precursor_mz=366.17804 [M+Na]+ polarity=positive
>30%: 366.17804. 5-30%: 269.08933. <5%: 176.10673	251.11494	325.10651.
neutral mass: 343.1896
candidate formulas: C19H25N3O3 (-2.3 ppm), C19H28ClF2N (+2.9 ppm), C14H28F3N3OS (-5.0 ppm); 20 CHNOPSFCl formulas within 5 ppm
formula: C19H25N3O3
groups: amide; urea; benzene ring; piperidine; morpholine
smiles: O=C(C(NC(=O)N1CCCC2CC21)c1ccccc1)N1CCOCC1
instrument: Orbitrap ID-X
collision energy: merged NCE 20/45/60
